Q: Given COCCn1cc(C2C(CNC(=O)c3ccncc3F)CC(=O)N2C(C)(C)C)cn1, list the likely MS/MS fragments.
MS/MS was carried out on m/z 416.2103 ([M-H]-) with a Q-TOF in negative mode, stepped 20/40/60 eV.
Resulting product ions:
strong (>30%): 416.210 [C21H27FN5O3-] 96.026 [C5H3FN-]
medium (5-30%): 319.177 [C16H23N4O3-] 76.020
weak (<5%): 172.095
